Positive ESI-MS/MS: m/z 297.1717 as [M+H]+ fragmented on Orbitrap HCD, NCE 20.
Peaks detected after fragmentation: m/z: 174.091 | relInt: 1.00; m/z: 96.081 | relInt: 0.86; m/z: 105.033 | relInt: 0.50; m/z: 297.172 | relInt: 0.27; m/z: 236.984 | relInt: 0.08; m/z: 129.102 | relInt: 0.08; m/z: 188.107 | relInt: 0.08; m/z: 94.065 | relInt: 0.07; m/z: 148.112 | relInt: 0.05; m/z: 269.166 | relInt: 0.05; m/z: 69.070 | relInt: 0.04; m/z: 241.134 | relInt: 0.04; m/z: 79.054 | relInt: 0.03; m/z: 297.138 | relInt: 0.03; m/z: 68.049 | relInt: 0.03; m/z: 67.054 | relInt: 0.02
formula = C17H20N4O
smiles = O=C(c1ccccc1)N1CCC(Cn2cc(C3CC3)nn2)C1
